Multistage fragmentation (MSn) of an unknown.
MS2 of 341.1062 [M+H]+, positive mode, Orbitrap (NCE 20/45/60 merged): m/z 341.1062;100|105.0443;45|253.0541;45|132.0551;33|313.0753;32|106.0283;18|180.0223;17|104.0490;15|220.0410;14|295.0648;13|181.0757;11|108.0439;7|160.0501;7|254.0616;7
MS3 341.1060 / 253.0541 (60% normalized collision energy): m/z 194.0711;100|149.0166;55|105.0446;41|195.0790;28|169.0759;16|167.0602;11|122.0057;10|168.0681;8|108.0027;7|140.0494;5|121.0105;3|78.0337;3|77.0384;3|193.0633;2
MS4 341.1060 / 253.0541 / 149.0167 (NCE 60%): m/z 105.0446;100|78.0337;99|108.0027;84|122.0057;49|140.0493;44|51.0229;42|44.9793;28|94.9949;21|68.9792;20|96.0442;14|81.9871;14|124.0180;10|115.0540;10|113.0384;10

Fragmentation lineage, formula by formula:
C17H17N4O2S+, minus C4H8O2 gives C13H9N4S+
Formula	C17H16N4O2S
Smiles	CCOC(=O)CSc1nnc(-c2cccnc2)n1-c1ccccc1
